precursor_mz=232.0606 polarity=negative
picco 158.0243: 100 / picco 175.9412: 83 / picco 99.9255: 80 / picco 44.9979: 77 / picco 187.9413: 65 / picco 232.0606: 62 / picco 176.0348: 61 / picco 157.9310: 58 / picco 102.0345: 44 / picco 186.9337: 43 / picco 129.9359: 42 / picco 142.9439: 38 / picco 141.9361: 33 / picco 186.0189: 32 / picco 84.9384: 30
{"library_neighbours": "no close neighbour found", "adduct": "[M-H]-", "formula": "C12H11NO4", "instrument": "Orbitrap ID-X", "collision_energy": "NCE 20/30/60 merged"}
